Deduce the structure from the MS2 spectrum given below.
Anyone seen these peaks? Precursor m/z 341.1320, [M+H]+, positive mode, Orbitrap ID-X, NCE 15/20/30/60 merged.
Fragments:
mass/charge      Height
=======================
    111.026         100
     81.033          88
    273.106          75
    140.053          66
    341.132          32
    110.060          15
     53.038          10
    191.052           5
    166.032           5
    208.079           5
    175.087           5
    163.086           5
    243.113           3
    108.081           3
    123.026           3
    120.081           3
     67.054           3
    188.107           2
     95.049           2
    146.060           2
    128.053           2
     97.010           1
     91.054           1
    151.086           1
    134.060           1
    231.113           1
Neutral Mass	340.1245
Precursor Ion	C19H21N2O2S+
Formula	C19H20N2O2S
Groups	urea, benzene ring, furan, thiophene
Smiles	Cc1ccccc1NC(=O)N(CCc1cccs1)Cc1ccco1
